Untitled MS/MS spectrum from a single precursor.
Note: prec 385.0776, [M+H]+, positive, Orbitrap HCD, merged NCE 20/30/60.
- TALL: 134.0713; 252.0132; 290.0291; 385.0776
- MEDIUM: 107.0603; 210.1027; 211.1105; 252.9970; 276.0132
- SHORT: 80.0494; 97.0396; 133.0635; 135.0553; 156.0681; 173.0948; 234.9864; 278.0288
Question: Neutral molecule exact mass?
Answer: 384.0698
Question: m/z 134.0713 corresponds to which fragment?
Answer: C7H8N3+
Question: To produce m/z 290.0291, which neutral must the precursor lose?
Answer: C4H5N3
Question: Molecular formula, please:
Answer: C17H17BrN6
Question: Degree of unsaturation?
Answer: 12
Question: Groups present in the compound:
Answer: pyridine, aryl bromide
Question: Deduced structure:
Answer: N(c1ccc2c(C)c(Br)c(C)nc2n1)C1CN(c2cnccn2)C1
